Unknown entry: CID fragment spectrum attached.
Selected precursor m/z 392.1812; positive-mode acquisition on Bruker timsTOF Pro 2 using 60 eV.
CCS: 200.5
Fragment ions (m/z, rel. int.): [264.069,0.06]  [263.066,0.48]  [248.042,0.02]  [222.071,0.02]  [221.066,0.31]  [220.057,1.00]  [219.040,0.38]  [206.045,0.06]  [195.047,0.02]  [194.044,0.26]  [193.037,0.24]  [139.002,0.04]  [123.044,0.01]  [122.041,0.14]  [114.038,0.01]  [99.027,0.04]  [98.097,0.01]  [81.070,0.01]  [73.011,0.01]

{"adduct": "[M+H]+", "formula": "C20H26FN3O2S", "groups": "methoxy, urea, benzene ring, piperidine, thiazole, aryl fluoride", "smiles": "COCC1CCN(C(=O)NC(C)c2sc(-c3ccc(F)cc3)nc2C)CC1", "name": "N-{1-[2-(4-fluorophenyl)-4-methyl-1,3-thiazol-5-yl]ethyl}-4-(methoxymethyl)piperidine-1-carboxamide"}
